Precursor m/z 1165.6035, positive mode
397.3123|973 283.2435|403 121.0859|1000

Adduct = [M+H]+
Neutral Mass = 1164.5928
Formula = C56H92O25
Fragments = 397.3123 C27H41O2+; 121.0859 C5H13O3+
Smiles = CC1CCC2(OC1)OC1CC3C4CC=C5CC(OCCC(COC6OC(CO)C(OC7OC(CO)C(O)C(O)C7O)C(O)C6O)COC6OC(CO)C(OC7OC(CO)C(O)C(O)C7O)C(O)C6O)CCC5(C)C4CCC3(C)C1C2C
Name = Glyco-diosgenin
Instrument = Orbitrap ID-X
Collision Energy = NCE 20%
